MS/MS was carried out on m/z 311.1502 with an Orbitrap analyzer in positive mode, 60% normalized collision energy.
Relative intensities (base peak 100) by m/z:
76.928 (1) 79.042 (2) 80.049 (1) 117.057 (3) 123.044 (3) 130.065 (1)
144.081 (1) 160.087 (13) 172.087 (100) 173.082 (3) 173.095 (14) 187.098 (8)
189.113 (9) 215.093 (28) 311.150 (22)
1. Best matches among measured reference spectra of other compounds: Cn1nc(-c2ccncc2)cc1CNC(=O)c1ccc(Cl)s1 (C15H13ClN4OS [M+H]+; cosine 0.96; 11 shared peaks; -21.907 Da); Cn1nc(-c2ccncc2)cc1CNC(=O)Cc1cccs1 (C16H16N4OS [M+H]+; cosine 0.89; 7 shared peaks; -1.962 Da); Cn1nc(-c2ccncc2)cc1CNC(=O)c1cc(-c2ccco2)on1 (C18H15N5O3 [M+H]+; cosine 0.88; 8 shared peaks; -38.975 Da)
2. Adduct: [M+H]+
3. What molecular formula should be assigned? C17H18N4O2
4. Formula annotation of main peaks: 215.093 C11H11N4O+, 189.113 C10H13N4+, 173.095 C10H11N3+, 172.087 C10H10N3+, 160.087 C9H10N3+
5. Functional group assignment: amide; pyridine; furan; pyrazole
6. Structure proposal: Cc1cc(C(=O)NCc2cc(-c3ccncc3)nn2C)c(C)o1
